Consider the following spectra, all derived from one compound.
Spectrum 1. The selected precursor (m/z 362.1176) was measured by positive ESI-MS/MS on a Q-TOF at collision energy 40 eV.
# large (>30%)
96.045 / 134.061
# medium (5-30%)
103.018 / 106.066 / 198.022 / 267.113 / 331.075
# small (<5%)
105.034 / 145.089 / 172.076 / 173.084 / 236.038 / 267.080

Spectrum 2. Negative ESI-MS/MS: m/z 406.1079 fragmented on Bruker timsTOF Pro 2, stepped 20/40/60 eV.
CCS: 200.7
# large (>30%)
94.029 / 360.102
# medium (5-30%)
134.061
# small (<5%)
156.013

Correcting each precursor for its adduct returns 361.1103 from 362.1176 as [M+H]+; 361.1097 from 406.1079 as [M+HCOO]-.
FORMULA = C17H19N3O4S
FRAGMENTS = from the [M+H]+ precursor, 198.022 C8H8NO3S+; 134.061 C8H8NO+; 106.066 C7H8N+; 103.018 C7H3O+; 96.045 C5H6NO+
SMILES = c1ncccc1OC1CCN(S(=O)(=O)c2ccc(C(=O)NC)cc2)C1
